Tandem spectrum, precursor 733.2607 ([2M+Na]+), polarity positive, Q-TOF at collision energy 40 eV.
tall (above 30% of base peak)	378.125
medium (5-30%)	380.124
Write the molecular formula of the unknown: C19H21N3O2S.
